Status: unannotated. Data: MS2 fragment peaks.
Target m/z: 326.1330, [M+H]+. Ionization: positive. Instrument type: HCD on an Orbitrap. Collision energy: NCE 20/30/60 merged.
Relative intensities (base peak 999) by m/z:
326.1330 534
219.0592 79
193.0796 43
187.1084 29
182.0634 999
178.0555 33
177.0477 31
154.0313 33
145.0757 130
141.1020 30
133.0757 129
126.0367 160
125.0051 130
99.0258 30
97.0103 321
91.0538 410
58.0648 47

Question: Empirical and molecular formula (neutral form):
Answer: C18H19N3OS
Question: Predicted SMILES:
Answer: O=C(Cc1cccs1)NCCCn1ccnc1-c1ccccc1
